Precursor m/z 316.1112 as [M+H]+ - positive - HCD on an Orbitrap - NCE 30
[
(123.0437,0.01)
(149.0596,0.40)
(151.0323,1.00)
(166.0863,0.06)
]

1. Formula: C16H17N3O2S
2. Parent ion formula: C16H18N3O2S+
3. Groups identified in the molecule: amide; methoxy; benzene ring; pyridine
4. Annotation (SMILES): COc1c(C)cccc1C(=O)NC(=S)Nc1cccc(C)n1
